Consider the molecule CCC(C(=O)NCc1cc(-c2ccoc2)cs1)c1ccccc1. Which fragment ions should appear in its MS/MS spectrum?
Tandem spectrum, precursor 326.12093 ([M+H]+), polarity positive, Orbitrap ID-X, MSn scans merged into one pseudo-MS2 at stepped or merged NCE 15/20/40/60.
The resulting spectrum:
m/z = 65.03847, int = 18; m/z = 70.06498, int = 4, ion = C4H8N+; m/z = 79.05409, int = 4, ion = C6H7+; m/z = 89.03843, int = 9, ion = C7H5+; m/z = 90.04627, int = 8, ion = C7H6+; m/z = 91.05406, int = 66, ion = C7H7+; m/z = 106.06497, int = 8, ion = C7H8N+; m/z = 118.06497, int = 12, ion = C8H8N+; m/z = 119.07287, int = 11, ion = C8H9N+; m/z = 119.08526, int = 34, ion = C9H11+; m/z = 131.08536, int = 17, ion = C10H11+; m/z = 134.01832, int = 58, ion = C8H6S+; m/z = 135.02615, int = 57, ion = C8H7S+; m/z = 148.11188, int = 66, ion = C10H14N+; m/z = 163.02114, int = 100, ion = C9H7OS+; m/z = 176.10711, int = 4, ion = C11H14NO+
